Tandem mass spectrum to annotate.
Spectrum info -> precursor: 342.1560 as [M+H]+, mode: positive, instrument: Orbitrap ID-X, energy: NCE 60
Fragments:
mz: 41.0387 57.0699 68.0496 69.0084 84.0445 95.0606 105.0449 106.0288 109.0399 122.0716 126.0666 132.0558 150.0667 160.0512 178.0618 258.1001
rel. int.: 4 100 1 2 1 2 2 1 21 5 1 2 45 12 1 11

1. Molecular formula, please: C17H19N5O3
2. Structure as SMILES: Cc1cc(=O)nc(-n2nc(-c3ccco3)cc2NC(=O)C(C)(C)C)[nH]1
3. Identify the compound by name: N-(3-(furan-2-yl)-1-(4-methyl-6-oxo-1,6-dihydropyrimidin-2-yl)-1H-pyrazol-5-yl)pivalamide
